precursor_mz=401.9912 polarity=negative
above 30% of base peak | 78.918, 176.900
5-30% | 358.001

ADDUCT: [M-H]-
FORMULA: C17H14BrN3O2S
FRAGMENTS: 358.001 C16H13BrN3S-, 176.900 C2BrN3S-, 78.918 Br-
SMILES: O=C(O)CSc1nnc(Br)n1-c1ccc(C2CC2)c2ccccc12
NAME: Lesinurad
INSTRUMENT: Orbitrap ID-X
COLLISION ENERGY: NCE 15/20/60 merged
